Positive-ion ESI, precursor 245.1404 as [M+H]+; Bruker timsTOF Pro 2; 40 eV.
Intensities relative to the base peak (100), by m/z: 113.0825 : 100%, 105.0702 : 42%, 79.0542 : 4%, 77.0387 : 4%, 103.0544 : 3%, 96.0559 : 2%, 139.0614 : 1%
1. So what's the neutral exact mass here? 244.1324
2. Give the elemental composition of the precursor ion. C13H17N4O+
3. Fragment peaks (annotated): 113.0825 C4H9N4+, 105.0702 C8H9+, 79.0542 C6H7+
4. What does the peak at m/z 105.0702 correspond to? C8H9+
5. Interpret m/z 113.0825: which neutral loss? C9H8O
6. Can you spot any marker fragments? 77.0387 = phenyl
7. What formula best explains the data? C13H16N4O
8. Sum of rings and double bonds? 8
9. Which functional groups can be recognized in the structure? amide, benzene ring
10. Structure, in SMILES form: Cc1ccccc1CC(=O)Nc1nnc(C)n1C
